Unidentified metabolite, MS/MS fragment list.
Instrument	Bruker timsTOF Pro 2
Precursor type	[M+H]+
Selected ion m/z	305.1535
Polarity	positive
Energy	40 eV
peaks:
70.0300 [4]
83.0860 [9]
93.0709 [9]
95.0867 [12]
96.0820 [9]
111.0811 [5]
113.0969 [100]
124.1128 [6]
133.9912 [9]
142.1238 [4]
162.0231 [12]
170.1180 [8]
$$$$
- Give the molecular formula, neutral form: C13H24N2O4S
- Structure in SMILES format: CN(CCC1CCOCC1)C(=O)N1CCS(=O)(=O)CC1
